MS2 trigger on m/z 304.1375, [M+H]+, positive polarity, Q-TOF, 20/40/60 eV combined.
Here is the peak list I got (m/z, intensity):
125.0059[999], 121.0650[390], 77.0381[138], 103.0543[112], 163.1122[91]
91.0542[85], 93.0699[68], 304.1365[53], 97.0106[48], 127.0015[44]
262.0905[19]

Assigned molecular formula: C17H21NO2S. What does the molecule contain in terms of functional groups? amide, benzene ring, thiophene. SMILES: Cc1ccc(C(=O)NCCc2ccc(OC(C)C)cc2)s1.
